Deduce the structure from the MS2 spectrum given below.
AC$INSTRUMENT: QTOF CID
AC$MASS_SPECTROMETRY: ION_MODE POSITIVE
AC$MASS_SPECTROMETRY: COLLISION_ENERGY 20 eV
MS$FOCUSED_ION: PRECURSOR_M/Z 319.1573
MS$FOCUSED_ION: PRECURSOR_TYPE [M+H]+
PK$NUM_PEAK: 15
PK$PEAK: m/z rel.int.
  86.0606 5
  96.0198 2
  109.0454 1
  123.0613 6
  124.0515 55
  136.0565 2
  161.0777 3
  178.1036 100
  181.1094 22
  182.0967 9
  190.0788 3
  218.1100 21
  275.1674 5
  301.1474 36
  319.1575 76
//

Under [M+H]+, neutral M equals 319.1573 - 1.0073 = 318.1500 Da.
Of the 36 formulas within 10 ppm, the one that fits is C16H19FN4O2 (+2.6 ppm, RDBE 9).
Key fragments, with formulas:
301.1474 C16H18FN4O+, loss of water (H2O)
275.1674 C15H20FN4+, loss of CO2
178.1036 C11H13FN+, loss of C5H7N3O2
123.0613 C8H8F+, loss of C8H12N4O2
86.0606 C4H8NO+, loss of C12H12FN3O
Portions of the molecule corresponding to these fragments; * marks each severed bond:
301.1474 *C(C)CN(CC(*)c1ccc(F)cc1)C(=O)c1cnn(CC)n1
123.0613 *CC(*)c1ccc(F)cc1
Name: 4-(2-ethyl-2H-1,2,3-triazole-4-carbonyl)-2-(4-fluorophenyl)-6-methylmorpholine; Formula: C16H19FN4O2; SMILES: c1cc(F)ccc1C1CN(C(=O)c2cnn(CC)n2)CC(C)O1
